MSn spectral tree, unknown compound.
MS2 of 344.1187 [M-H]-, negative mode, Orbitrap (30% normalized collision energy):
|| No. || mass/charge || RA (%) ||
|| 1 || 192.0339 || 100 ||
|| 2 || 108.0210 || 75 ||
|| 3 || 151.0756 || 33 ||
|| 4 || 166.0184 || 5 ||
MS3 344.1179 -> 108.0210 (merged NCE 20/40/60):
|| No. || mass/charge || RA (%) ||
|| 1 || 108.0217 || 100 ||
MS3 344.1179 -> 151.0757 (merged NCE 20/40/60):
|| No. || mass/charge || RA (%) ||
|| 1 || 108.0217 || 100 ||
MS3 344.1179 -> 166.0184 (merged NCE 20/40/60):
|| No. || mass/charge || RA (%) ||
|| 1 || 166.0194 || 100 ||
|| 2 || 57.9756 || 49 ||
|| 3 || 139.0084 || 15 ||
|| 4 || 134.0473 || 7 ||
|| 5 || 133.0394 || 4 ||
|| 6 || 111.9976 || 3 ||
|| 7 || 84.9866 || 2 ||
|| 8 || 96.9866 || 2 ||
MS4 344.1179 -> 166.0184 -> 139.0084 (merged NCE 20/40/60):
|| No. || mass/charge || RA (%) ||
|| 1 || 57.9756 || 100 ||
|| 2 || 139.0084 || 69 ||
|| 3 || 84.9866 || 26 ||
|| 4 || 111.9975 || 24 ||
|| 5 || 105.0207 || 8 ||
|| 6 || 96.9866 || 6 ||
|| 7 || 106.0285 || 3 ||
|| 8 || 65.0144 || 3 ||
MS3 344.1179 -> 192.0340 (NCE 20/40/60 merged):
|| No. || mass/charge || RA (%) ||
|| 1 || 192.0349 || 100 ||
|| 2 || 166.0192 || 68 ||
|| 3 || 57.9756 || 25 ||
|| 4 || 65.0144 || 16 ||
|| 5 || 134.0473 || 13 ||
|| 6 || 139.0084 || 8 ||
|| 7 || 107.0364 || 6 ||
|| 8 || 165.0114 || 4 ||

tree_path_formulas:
C16H18N5O2S- -(C7H7N5S)-> C9H11O2-
C16H18N5O2S- -(C11H14O2)-> C5H4N5S- -(CHN)-> C4H3N4S-
C16H18N5O2S- -(C9H12O2)-> C7H6N5S-
1. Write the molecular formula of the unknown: C16H19N5O2S
2. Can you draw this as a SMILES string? CCCOc1ccc(OCCSc2nc3ncnc(N)c3[nH]2)cc1
3. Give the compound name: 8-{[2-(4-propoxyphenoxy)ethyl]sulfanyl}-9H-purin-6-amine
